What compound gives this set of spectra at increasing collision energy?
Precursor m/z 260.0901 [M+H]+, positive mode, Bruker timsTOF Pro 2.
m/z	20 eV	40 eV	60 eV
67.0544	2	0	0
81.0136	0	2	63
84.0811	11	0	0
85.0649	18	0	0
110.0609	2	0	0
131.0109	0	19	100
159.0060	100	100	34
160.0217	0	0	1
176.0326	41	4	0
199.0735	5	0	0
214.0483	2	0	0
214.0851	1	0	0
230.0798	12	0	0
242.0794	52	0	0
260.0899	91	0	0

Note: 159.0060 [C7H2F3O+] is the top peak at low CE, replaced by 131.0109 [C6H2F3+] once the energy is high.
What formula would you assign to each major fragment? 242.0794 C12H11F3NO+; 230.0798 C11H11F3NO+; 176.0326 C7H5F3NO+; 159.0060 C7H2F3O+; 131.0109 C6H2F3+; 85.0649 C5H9O+; 84.0811 C5H10N+
What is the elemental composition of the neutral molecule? C12H12F3NO2
Report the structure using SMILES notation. CC1OCCC1NC(=O)c1c(F)ccc(F)c1F
